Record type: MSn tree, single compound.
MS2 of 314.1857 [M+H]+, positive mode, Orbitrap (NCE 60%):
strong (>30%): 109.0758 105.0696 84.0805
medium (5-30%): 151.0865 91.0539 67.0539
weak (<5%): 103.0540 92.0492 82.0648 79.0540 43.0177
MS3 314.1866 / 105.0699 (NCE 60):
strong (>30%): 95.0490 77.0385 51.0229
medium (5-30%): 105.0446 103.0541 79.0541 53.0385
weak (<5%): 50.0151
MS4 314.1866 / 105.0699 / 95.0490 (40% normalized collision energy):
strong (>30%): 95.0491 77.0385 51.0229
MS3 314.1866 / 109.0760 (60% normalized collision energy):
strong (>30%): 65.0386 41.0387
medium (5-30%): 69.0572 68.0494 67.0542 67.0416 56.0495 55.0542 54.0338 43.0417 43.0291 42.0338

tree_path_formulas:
C18H24N3O2+, minus C10H15N3O2 gives C8H9+
C18H24N3O2+, minus C12H15NO2 gives C6H9N2+
Question: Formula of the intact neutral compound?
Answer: C18H23N3O2
Question: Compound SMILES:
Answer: Cc1nc(C2(NC(=O)CC(C)c3ccccc3)CCCC2)no1
